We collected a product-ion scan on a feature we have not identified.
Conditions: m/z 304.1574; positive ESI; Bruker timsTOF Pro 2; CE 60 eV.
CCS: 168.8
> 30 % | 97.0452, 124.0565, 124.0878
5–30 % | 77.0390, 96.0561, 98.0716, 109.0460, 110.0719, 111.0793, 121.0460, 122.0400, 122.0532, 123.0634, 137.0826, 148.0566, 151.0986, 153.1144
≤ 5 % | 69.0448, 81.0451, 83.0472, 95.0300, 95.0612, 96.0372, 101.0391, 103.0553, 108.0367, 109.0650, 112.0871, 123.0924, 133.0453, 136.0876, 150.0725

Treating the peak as [M+H]+ leaves a neutral of 304.1574 - 1.0073 = 303.1501 Da.
22 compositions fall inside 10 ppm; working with C15H18FN5O (+1.9 ppm; RDBE 9).
Fragments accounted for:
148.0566 C9H7FN+, loss of C6H12N4O
124.0565 C7H7FN+, loss of C8H12N4O
122.0532 C8H7F+, loss of C7H12N5O
97.0452 C6H6F+, loss of C9H13N5O
96.0561 C4H6N3+, loss of C11H13FN2O
Likely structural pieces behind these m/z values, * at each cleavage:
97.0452 *c1ccc(F)cc1
96.0561 *c1nnc(CC)n1*
The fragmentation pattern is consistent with CCc1nnc2n1CCN(C(C(N)=O)c1ccc(F)cc1)C2, formula C15H18FN5O.
